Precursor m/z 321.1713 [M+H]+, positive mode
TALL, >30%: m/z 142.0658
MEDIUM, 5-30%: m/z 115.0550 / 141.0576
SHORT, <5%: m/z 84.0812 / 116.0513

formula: C19H20N4O
fragments: 142.0658 C10H8N+, 141.0576 C10H7N+, 116.0513 C8H6N+
smiles: n1cccc2cccc(CC(=O)N3CCCC(n4cccn4)C3)c12
instrument: Bruker timsTOF Pro 2
collision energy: 60 eV
ccs: 170.3
